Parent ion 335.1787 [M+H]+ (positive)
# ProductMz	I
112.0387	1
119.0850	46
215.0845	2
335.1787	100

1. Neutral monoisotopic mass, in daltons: 334.1715
2. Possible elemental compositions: C18H26N2O2S (-0.2 ppm), C12H25F3N2O5 (-0.4 ppm), C18H23F5 (-1.7 ppm), C13H27ClN6S (+2.3 ppm), C15H24F2N2O4 (+3.0 ppm); 18 CHNOPSFCl formulas within 5 ppm
3. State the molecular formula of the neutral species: C18H26N2O2S
4. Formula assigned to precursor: C18H27N2O2S+
5. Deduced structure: Cc1ccc(C)c(CN2CCOC(C(=O)N3CCSCC3)C2)c1
6. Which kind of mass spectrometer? Orbitrap ID-X
7. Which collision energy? NCE 20%
